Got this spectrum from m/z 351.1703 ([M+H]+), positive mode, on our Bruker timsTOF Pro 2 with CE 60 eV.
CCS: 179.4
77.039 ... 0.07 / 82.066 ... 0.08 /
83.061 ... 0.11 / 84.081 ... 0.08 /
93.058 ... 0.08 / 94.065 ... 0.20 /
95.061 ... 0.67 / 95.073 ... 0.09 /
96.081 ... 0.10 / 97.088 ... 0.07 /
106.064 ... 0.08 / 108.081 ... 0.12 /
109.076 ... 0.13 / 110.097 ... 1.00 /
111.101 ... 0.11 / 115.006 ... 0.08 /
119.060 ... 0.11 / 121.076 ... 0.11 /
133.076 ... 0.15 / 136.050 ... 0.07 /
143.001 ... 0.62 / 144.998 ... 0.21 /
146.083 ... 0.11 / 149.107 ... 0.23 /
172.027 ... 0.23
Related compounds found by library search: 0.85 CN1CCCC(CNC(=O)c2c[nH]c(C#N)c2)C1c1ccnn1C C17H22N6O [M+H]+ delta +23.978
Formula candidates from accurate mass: C13H24ClFN6O2 (-0.9 ppm), C18H26ClF3O (+1.7 ppm), C16H23ClN6O (+2.4 ppm), C11H23ClF4N6 (+6.1 ppm), C17H18N8O (+7.6 ppm); 55 CHNOPSFCl formulas within 10 ppm
Proposed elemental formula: C16H23ClN6O
Fragmentation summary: 143.001 C5H4ClN2O+, 110.097 C7H12N+, 95.061 C5H7N2+
Can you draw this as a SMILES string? COc1ncc(Cl)c(NCC2CCCN(C)C2c2ccnn2C)n1
